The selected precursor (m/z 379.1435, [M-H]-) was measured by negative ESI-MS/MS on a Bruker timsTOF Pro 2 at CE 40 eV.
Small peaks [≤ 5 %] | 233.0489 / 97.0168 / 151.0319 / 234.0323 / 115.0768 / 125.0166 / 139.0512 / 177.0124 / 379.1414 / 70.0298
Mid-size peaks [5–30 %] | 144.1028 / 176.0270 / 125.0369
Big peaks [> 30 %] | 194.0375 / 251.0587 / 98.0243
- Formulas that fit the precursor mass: C20H20F4N2O (-1.1 ppm), C14H28ClF3N2O2S (-1.1 ppm), C19H25ClN2O4 (+1.3 ppm), C9H26ClFN8O3S (-3.5 ppm), C12H22ClFN8O3 (+5.4 ppm); 107 CHNOPSFCl formulas within 10 ppm
- Based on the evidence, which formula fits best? C19H25ClN2O4
- Enter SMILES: CCC(CC)(CNC(=O)C1CC(=O)N(C)C1c1cccc(Cl)c1)C(=O)O
